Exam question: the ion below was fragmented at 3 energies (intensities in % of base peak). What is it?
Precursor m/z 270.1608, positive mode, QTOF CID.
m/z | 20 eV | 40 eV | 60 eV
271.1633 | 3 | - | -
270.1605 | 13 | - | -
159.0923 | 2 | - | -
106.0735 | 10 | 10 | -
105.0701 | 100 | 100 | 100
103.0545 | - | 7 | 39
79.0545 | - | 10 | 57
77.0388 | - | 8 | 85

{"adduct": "[M+H]+", "fragments": "105.0701 C8H9+, 103.0545 C8H7+, 79.0545 C6H7+, 77.0388 C6H5+", "formula": "C16H19N3O", "name": "5-{[(4-methylphenyl)methyl]amino}-2-(2-methylpropyl)-1,3-oxazole-4-carbonitrile", "smiles": "Cc1ccc(CNc2oc(CC(C)C)nc2C#N)cc1"}
